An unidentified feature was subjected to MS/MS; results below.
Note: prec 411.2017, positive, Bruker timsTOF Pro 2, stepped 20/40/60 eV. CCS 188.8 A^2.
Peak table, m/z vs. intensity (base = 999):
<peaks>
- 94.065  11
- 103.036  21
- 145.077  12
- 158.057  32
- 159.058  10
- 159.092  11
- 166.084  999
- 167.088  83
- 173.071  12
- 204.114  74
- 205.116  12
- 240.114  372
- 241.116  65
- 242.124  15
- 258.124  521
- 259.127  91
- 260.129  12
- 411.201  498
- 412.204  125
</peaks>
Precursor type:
[M+H]+
Precursor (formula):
C20H26F3N4O2+
Annotate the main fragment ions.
258.124 C14H16N3O2+; 204.114 C11H14N3O+; 166.084 C7H11F3N+
What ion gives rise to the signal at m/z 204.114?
C11H14N3O+
Which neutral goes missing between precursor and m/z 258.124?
C6H10F3N
Determine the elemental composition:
C20H25F3N4O2
DBE:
9
Write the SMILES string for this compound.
Cc1c(NC(=O)CCN2CCCC(C(F)(F)F)C2)c(=O)n(-c2ccccc2)n1C
